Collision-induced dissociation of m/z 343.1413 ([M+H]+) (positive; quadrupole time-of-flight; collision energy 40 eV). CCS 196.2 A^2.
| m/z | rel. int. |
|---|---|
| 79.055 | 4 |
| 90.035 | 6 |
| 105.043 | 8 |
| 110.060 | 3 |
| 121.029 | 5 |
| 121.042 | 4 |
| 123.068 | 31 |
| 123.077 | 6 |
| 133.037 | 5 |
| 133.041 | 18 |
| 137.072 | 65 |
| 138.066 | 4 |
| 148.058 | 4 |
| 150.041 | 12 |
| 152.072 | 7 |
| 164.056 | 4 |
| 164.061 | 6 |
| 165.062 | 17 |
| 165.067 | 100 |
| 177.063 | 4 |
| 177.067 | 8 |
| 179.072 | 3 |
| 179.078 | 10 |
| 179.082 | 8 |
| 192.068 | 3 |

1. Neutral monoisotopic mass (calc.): 342.1328
2. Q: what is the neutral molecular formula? C17H18N4O4
3. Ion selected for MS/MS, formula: C17H19N4O4+
4. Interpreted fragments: 179.082 C9H11N2O2+, 177.067 C9H9N2O2+, 165.067 C8H9N2O2+, 137.072 C7H9N2O+, 90.035 C6H4N+
5. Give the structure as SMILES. COc1cc(CNc2nc(-c3ccc(OC)c(OC)c3)no2)ccn1
6. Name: 3-(3,4-dimethoxyphenyl)-N-[(2-methoxypyridin-4-yl)methyl]-1,2,4-oxadiazol-5-amine
